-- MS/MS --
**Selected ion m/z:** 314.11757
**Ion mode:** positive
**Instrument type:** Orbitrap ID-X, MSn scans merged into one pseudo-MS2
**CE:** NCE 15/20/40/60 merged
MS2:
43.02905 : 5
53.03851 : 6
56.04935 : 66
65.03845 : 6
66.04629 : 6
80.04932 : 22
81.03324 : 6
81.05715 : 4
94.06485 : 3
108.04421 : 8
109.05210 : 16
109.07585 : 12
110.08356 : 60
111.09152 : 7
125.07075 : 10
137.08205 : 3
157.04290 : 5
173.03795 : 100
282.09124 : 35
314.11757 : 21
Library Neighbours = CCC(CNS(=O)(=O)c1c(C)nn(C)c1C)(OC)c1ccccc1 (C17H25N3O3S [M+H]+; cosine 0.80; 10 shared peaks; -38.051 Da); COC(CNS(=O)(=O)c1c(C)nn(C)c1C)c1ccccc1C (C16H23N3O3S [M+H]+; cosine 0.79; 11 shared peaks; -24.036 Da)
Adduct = [M+H]+
Formula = C13H19N3O4S
Precursor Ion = C13H20N3O4S+
Fragments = 282.09124 C12H16N3O3S+, 173.03795 C6H9N2O2S+, 110.08356 C6H10N2+, 109.07585 C6H9N2+, 109.05210 C6H7NO+, 108.04421 C6H6NO+, 80.04932 C5H6N+, 56.04935 C3H6N+
Smiles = COC(CNS(=O)(=O)c1c(C)nn(C)c1C)c1ccco1
